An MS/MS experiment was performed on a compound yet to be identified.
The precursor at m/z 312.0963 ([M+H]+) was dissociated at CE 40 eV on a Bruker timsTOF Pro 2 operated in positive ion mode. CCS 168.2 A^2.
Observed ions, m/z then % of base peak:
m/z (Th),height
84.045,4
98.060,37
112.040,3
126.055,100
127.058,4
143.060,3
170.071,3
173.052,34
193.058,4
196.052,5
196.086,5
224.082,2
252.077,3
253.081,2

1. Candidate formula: C14H12F3N3O2
2. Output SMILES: N#Cc1ccc(C(F)(F)F)c(NCCN2C(=O)CCC2=O)c1
